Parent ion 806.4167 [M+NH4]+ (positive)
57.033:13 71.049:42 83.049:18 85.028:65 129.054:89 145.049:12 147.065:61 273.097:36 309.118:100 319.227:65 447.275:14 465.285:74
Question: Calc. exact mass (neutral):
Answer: 788.3831
Question: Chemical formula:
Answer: C38H60O17
Question: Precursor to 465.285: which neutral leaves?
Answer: C12H23NO10
Question: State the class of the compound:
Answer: Prenol lipids
Question: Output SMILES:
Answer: C=C1CC23CCC4C(C)(C(=O)OC5OC(CO)C(O)C(O)C5O)CCCC4(C)C2CCC1(OC1OC(CO)C(O)C(O)C1OC1OC(C)C(O)C(O)C1O)C3
Question: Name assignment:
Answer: Dulcoside A
Question: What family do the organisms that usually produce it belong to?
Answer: Asteraceae
Question: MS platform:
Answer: Orbitrap ID-X
Question: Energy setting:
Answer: stepped or merged NCE 15/20/60
